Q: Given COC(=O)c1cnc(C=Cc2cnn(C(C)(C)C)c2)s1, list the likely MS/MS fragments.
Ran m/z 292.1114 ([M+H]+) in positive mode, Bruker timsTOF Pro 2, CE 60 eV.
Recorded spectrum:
strong (>30%): 92.043 93.046 [C5H5N2+] 103.030 104.051 [C7H6N+] 105.047 119.049 122.007 [C6H4NS+] 132.056 137.018 148.022 149.023 167.004 [C7H5NO2S+] 176.028 [C8H6N3S+] 182.028
medium (5-30%): 109.012 110.007 [C5H4NS+]
